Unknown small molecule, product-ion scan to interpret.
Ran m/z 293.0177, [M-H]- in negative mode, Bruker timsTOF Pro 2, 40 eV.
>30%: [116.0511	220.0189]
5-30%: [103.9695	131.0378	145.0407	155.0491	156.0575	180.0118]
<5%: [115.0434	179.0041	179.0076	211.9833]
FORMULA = C11H10N4O2S2
SMILES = Cc1nnc(NS(=O)(=O)c2ccc(CC#N)cc2)s1
